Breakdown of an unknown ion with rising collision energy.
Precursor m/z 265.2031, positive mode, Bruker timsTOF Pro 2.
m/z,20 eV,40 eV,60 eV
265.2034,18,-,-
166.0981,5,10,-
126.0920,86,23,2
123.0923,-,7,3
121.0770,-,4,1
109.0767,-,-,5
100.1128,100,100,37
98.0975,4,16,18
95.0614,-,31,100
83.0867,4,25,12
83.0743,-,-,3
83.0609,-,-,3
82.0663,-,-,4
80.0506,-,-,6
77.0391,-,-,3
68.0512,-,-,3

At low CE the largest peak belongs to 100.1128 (C6H14N+); by high CE, 95.0614 (C5H7N2+) is largest.
- Adduct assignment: [M+H]+
- Assign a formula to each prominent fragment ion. 126.0920 C7H12NO+; 100.1128 C6H14N+; 98.0975 C6H12N+; 95.0614 C5H7N2+; 83.0867 C6H11+
- Determine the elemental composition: C14H24N4O
- Proposed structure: Cc1[nH]ncc1CCCNC(=O)N1CCCCC1C
- Exam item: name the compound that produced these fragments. 2-methyl-N-[3-(5-methyl-1H-pyrazol-4-yl)propyl]piperidine-1-carboxamide
